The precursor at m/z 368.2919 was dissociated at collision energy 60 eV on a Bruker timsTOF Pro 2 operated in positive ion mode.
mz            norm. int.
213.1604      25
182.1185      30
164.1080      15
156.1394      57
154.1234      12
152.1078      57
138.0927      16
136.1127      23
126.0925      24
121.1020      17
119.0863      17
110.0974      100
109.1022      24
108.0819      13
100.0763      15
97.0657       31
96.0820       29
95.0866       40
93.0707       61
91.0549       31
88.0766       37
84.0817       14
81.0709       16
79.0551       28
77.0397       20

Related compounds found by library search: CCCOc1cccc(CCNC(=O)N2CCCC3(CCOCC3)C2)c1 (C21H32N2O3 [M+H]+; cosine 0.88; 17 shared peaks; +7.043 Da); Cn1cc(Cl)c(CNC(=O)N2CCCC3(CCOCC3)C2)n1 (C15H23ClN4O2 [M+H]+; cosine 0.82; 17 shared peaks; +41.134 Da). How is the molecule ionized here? [M+H]+. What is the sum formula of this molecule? C20H37N3O3. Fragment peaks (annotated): 156.1394 C9H18NO+; 152.1078 C9H14NO+; 110.0974 C7H12N+; 97.0657 C6H9O+; 95.0866 C7H11+; 93.0707 C7H9+; 91.0549 C7H7+; 88.0766 C4H10NO+. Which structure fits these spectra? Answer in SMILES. CC(C)CC(CNC(=O)N1CCCC2(CCOCC2)C1)N1CCOCC1.
